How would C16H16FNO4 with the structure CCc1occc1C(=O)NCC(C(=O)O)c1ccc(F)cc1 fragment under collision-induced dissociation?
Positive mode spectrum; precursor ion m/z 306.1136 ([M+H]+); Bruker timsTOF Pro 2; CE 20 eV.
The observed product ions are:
> 123.0446 [999] C7H7O2+
> 152.0710 [26] C8H10NO2+
> 166.0667 [48] C9H9FNO+
> 260.1087 [44] C15H15FNO2+
> 288.1038 [54] C16H15FNO3+
Collision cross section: 168.3
